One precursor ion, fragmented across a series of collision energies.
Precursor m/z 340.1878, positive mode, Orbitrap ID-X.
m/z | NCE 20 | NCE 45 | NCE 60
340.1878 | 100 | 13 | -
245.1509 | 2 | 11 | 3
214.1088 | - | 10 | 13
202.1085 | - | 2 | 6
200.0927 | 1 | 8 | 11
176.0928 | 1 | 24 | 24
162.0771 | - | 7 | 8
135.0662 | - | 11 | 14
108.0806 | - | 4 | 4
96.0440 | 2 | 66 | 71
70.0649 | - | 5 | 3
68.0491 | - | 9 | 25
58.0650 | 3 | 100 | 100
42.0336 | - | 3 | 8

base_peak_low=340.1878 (C17H22N7O+); base_peak_high=58.0650 (C3H8N+)
{"adduct": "[M+H]+", "fragments": "245.1509 C12H17N6+; 214.1088 C11H12N5+; 200.0927 C10H10N5+; 176.0928 C8H10N5+; 135.0662 C6H7N4+; 96.0440 C5H6NO+; 68.0491 C4H6N+; 58.0650 C3H8N+", "formula": "C17H21N7O", "smiles": "c1nc2c(N3CC4CN(Cc5cc(C)no5)CC4C3)ncnc2n1C"}
